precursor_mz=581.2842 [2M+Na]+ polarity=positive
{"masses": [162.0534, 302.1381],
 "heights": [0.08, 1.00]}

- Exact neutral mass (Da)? 279.1471
- Based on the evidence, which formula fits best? C15H21NO4
- Main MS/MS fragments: 162.0534 C7H9NNaO2+
- Enter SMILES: CCc1ccc(C(=O)NC2(CC(=O)O)CCCCC2)o1
- Structure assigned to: 2-[1-(5-ethylfuran-2-amido)cyclohexyl]acetic acid
- MS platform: Bruker timsTOF Pro 2
- Energy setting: 20/40/60 eV combined
- Collision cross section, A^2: 245.8
